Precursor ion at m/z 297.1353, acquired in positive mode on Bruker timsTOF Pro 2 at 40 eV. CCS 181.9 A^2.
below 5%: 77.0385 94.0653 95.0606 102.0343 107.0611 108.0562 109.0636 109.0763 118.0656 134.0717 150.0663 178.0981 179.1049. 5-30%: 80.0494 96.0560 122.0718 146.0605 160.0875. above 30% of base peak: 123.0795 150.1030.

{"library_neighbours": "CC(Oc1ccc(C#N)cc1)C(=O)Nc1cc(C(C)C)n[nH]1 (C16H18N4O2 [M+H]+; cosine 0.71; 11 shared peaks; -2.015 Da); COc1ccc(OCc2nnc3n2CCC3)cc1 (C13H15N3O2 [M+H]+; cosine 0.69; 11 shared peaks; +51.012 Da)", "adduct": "[M+H]+", "formula": "C16H16N4O2", "precursor_ion": "C16H17N4O2+", "fragments": "178.0981 C9H12N3O+; 160.0875 C9H10N3+; 150.1030 C8H12N3+; 150.0663 C7H8N3O+; 146.0605 C9H8NO+; 123.0795 C8H11O+; 122.0718 C6H8N3+; 96.0560 C4H6N3+", "groups": "amide; nitrile; benzene ring; pyrazole", "smiles": "CC(Oc1ccc(C#N)cc1)C(=O)Nc1cc(C2CC2)n[nH]1"}
